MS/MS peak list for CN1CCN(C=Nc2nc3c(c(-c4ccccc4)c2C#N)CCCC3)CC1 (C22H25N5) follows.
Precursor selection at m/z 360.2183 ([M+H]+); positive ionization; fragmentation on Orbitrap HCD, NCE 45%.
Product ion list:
mz,intensity,formula
58.065,102,C3H8N+
70.065,24,C4H8N+
99.091,129,C5H11N2+
101.107,665,C5H13N2+
111.091,999,C6H11N2+
262.133,77,C17H16N3+
360.218,110,C22H26N5+
